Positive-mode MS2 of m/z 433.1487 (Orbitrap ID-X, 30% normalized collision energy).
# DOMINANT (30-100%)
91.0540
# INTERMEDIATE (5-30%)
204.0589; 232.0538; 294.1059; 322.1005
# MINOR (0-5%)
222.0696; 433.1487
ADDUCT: [M+H]+
CANDIDATE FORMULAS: C24H21FN4OS (-1.4 ppm), C22H24O9 (-1.4 ppm), C25H27Cl2FO (-2.0 ppm), C20H24ClF3N2O3 (-3.1 ppm); 116 CHNOPSFCl formulas within 5 ppm
FORMULA: C24H21FN4OS
FRAGMENTS: 322.1005 C18H16N3OS+, 294.1059 C17H16N3S+, 232.0538 C11H10N3OS+, 204.0589 C10H10N3S+, 91.0540 C7H7+
DIAGNOSTIC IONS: 91.0540 = benzyl/tropylium
SMILES: O=C(CSc1nnc(Cc2ccccc2)n1Cc1ccccc1)Nc1ccc(F)cc1
